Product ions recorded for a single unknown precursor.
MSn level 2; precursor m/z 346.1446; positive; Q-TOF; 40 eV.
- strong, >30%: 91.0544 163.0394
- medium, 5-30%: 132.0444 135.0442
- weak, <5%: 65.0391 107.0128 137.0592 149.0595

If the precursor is [M+H]+, then M = 346.1446 - 1.0073 = 345.1373 Da.
We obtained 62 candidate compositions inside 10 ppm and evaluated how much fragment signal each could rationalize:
C15H25ClN3O2P +0.1 ppm, 99%
C13H21FN5O3P +2.1 ppm, 100%
C22H19NO3 +2.4 ppm, 98%
C12H17F2N7O3 +3.6 ppm, 99%
Fragment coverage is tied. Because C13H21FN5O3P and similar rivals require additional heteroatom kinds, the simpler C22H19NO3 is chosen (+2.4 ppm; RDBE 14).
Going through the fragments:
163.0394 C9H7O3+, loss of C13H13N
135.0442 C8H7O2+, loss of C14H13NO
132.0444 C8H6NO+, loss of C14H14O2
107.0128 C6H3O2+, loss of C16H17NO
91.0544 C7H7+, loss of C15H13NO3; benzyl/tropylium
These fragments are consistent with N-(2-benzylphenyl)-2,3-dihydro-1,4-benzodioxine-6-carboxamide, C22H19NO3 (c1ccc(NC(=O)c2ccc3c(c2)OCCO3)c(Cc2ccccc2)c1).
